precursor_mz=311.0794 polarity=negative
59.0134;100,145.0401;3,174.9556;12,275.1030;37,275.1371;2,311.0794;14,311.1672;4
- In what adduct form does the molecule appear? [M+Cl]-
- Elemental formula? C14H16N2O4
- What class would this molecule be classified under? Organoheterocyclic compounds > Benzopyrans > 1-benzopyrans
- Functional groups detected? amide, alcohol, nitrile, benzene ring
- Annotated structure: CC(=O)N(O)C1c2cc(C#N)ccc2OC(C)(C)C1O
- Which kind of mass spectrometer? Orbitrap ID-X
- CE: NCE 20
